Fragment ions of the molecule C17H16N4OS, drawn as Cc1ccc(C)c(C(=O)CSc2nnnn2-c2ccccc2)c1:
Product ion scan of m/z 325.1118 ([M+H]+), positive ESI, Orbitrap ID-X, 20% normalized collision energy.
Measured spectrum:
- Intense: 133.065; 147.080; 151.057; 179.052
- Moderate: 105.070; 117.045; 119.060; 119.085; 163.032; 208.112; 282.095; 325.111
- Faint: 107.085; 150.025; 191.027; 206.063
